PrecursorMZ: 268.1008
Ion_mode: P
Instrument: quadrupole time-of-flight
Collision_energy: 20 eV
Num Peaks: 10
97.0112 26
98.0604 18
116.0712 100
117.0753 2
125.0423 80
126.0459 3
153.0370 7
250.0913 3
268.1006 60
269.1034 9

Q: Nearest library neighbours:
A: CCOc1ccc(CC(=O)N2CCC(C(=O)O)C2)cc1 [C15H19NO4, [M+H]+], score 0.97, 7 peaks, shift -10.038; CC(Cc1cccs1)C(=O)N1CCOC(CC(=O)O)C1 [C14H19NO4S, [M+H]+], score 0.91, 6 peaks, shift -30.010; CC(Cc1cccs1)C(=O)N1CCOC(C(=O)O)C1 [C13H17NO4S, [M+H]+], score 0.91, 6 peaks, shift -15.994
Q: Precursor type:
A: [M+H]+
Q: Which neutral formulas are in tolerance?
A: C10H18FNO4S (-2.0 ppm), C13H17NO3S (+2.3 ppm), C10H15F2NO5 (+6.3 ppm); 16 CHNOPSFCl formulas within 10 ppm
Q: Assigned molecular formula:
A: C13H17NO3S
Q: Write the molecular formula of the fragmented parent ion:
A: C13H18NO3S+
Q: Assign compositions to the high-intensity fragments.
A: 125.0423 C7H9S+; 116.0712 C5H10NO2+; 97.0112 C5H5S+
Q: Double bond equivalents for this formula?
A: 6
Q: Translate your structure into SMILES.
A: CC(Cc1cccs1)C(=O)N1CCC(C(=O)O)C1
